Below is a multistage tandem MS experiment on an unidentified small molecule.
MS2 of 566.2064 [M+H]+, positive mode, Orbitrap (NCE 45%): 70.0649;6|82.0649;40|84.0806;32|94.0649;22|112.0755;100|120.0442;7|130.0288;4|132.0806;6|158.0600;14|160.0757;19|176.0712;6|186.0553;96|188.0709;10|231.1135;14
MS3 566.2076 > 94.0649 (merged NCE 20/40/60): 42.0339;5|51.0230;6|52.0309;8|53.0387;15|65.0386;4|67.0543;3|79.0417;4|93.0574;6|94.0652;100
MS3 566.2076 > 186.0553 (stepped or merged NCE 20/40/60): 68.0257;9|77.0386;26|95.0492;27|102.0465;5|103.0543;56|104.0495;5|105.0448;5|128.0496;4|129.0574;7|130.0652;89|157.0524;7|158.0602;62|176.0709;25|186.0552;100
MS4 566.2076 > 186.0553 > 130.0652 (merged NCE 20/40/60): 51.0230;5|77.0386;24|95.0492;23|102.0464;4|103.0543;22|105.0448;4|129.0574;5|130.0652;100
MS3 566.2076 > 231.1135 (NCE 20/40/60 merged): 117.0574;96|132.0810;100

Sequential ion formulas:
C31H29ClN7O2+ -(C25H21ClN6O2)-> C6H8N+
C31H29ClN7O2+ -(C20H21ClN6)-> C11H8NO2+ -(C2O2)-> C9H8N+
C31H29ClN7O2+ -(C18H14ClN5)-> C13H15N2O2+
Question: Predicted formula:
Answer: C31H28ClN7O2
Question: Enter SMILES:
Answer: CN(C)CC=CC(=O)Nc1cccc(C(=O)Nc2cccc(Nc3ncc(Cl)c(-c4c[nH]c5ccccc45)n3)c2)c1
Question: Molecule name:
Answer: THZ2
